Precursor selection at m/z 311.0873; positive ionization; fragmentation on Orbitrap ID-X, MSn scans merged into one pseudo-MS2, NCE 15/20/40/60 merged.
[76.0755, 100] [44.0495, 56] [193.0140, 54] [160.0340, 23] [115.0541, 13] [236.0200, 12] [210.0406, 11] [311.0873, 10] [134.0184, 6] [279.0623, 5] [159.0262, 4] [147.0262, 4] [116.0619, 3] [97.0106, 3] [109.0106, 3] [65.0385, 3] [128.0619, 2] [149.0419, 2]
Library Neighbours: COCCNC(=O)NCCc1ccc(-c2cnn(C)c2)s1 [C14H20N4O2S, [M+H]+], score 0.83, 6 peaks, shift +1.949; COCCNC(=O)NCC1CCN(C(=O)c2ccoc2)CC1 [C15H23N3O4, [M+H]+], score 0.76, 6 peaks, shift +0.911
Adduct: [M+H]+
Candidate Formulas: C9H19ClN6S2 (-0.3 ppm), C14H12F6O (+2.5 ppm), C14H18N2O2S2 (-3.1 ppm), C12H12F2N6S (-3.9 ppm); 32 CHNOPSFCl formulas within 5 ppm
Formula: C14H18N2O2S2
Precursor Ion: C14H19N2O2S2+
Fragments: 279.0623 C13H15N2OS2+; 236.0200 C11H10NOS2+; 210.0406 C10H12NS2+; 193.0140 C10H9S2+; 97.0106 C5H5S+; 76.0755 C3H10NO+; 44.0495 C2H6N+
Smiles: COCCNC(=O)NCCc1ccc(-c2cccs2)s1
Name: 1-(2-{[2,2'-bithiophene]-5-yl}ethyl)-3-(2-methoxyethyl)urea
